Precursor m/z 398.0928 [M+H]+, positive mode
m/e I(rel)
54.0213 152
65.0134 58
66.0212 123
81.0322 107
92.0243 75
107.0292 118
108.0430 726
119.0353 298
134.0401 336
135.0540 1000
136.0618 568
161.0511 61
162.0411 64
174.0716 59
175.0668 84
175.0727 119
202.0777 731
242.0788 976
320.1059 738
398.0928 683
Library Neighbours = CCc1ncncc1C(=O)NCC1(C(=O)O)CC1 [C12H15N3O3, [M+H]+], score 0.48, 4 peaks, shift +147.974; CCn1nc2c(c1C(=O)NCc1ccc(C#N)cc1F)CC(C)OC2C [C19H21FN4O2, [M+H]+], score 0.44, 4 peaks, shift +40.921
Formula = C18H13ClFN7O
Precursor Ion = C18H14ClFN7O+
Fragments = 320.1059 C16H11FN7+, 242.0788 C10H8N7O+, 202.0777 C11H9FN3+
Groups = lactam; benzene ring; imidazole; pyrazole; pyrimidine; aryl fluoride; aryl chloride
Smiles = Cc1nn(-c2ncnc3nc[nH]c23)c2c1C(c1ccc(F)cc1Cl)CC(=O)N2
Name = TM-N1324
Instrument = Orbitrap ID-X, MSn scans merged into one pseudo-MS2
Collision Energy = stepped or merged NCE 20/40/60
